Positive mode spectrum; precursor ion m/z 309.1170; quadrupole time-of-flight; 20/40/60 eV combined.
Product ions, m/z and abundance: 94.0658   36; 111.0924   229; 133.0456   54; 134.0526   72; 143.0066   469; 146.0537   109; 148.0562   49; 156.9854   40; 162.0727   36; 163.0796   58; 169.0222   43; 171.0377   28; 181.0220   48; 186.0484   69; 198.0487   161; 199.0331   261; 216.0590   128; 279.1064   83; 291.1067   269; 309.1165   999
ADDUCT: [M+H]+
FORMULA: C16H18ClFN2O
SMILES: c1c(C2OCCC2NCC2(CC#N)CC2)ccc(Cl)c1F
